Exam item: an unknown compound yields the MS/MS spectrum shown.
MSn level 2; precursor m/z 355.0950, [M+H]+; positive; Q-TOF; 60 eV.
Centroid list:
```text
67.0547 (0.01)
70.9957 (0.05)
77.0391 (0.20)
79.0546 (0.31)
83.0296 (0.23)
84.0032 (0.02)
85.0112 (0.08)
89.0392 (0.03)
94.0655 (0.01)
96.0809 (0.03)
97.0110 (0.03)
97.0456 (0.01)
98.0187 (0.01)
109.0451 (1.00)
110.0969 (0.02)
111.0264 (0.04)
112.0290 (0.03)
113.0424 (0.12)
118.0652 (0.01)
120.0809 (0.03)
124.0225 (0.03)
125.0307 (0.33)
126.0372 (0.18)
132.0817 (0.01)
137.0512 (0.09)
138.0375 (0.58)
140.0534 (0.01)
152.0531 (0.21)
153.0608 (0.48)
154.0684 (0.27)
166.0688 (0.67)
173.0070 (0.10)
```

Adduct [M+H]+ -> M = 355.0950 - 1.0073 = 354.0877 Da
formula_candidates=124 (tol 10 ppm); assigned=C16H19FN2O2S2; error=+1.5 ppm; rdbe=8
With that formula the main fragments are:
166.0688 C9H12NS+, loss of C7H8FNO2S
154.0684 C8H12NS+, loss of C8H8FNO2S
153.0608 C8H11NS+, loss of C8H9FNO2S
138.0375 C7H8NS+, loss of C9H12FNO2S
109.0451 C7H6F+, loss of C9H14N2O2S2; fluorobenzyl
Annotation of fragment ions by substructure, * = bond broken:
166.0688 *CCc1nc2c(s1)CCCC2
154.0684 *Cc1nc2c(s1)CCCC2
153.0608 *Cc1nc2c(s1)CCCC2
138.0375 *c1nc2c(s1)CCCC2
Matched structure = 2-fluoro-5-methyl-N-[2-(4,5,6,7-tetrahydro-1,3-benzothiazol-2-yl)ethyl]benzene-1-sulfonamide, C16H19FN2O2S2, Cc1ccc(F)c(S(=O)(=O)NCCc2nc3c(s2)CCCC3)c1
